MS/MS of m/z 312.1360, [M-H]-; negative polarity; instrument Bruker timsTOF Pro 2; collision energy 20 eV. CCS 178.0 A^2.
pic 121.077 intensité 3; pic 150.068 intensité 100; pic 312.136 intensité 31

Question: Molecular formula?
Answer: C17H19N3O3
Question: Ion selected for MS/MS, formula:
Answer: C17H18N3O3-
Question: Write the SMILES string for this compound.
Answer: COC(=O)c1cccc(CCNC(=O)c2n[nH]c3c2CCC3)c1
Question: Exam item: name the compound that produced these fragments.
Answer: methyl 3-[2-({1H,4H,5H,6H-cyclopenta[c]pyrazol-3-yl}formamido)ethyl]benzoate
